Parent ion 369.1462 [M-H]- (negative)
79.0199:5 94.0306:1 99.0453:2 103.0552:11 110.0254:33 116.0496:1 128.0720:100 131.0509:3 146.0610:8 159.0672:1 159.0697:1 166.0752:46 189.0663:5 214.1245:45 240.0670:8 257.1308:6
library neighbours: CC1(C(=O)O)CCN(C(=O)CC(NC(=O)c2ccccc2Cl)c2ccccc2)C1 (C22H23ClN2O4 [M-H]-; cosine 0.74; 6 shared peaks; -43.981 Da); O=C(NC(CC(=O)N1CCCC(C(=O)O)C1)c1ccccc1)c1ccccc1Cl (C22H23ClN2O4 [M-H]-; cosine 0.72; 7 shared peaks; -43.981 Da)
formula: C20H22N2O5
fragments: 214.1245 C14H16NO-, 166.0752 C8H10N2O2-, 128.0720 C6H10NO2-
smiles: O=C(NC(Cc1ccccc1)C(=O)N1CCCC(C(=O)O)C1)c1ccco1
instrument: Bruker timsTOF Pro 2
collision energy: 40 eV
ccs: 189.1
